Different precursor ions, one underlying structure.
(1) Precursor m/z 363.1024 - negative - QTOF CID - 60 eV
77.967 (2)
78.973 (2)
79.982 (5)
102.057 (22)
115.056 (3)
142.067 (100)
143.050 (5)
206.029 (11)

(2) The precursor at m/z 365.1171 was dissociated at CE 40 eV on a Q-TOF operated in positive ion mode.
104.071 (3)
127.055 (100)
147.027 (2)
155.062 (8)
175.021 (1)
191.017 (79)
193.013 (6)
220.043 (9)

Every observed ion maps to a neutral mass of 364.1097 from 363.1024 as [M-H]-, 364.1098 from 365.1171 as [M+H]+.
formula: C17H20N2O5S
fragments: from the [M+H]+ precursor, 220.043 C11H10NO2S+, 191.017 C10H7O2S+, 127.055 C10H7+, 104.071 C4H10NO2+
smiles: CC(C)(NC(=O)CCNS(=O)(=O)c1ccc2ccccc2c1)C(=O)O
